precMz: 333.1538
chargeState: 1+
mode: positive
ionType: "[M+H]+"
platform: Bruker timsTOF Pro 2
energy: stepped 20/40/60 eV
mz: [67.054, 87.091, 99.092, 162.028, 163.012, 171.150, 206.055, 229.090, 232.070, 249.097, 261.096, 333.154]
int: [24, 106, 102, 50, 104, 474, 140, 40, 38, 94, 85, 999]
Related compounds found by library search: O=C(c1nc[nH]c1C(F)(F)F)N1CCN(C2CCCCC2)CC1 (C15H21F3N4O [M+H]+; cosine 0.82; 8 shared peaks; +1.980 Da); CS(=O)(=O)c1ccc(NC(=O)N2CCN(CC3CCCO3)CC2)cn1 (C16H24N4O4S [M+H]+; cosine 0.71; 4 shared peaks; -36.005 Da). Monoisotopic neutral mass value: 332.1460. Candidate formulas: C9H25N4O7P (+1.3 ppm), C14H19F3N4O2 (+1.5 ppm), C12H24N6OS2 (+3.7 ppm), C14H22F2N4OS (-5.2 ppm), C13H27Cl2FN2O2 (+9.5 ppm); 51 CHNOPSFCl formulas within 10 ppm. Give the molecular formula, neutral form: C14H19F3N4O2. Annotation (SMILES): O=C(c1nc[nH]c1C(F)(F)F)N1CCN(C2CCOCC2)CC1.
